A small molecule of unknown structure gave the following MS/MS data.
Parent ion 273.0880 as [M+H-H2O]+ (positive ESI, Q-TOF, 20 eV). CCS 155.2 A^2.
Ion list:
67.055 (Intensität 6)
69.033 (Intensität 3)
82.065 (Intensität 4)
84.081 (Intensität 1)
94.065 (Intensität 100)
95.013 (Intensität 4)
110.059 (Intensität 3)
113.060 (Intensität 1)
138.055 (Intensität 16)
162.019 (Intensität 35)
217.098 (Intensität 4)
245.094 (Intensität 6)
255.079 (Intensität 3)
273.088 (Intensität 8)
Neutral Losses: CO (carbon monoxide) to 245.094
Formula: C14H14N2O5
Name: 1-[5-(furan-2-yl)-1,2-oxazole-3-carbonyl]piperidine-3-carboxylic acid
Smiles: O=C(O)C1CCCN(C(=O)c2cc(-c3ccco3)on2)C1
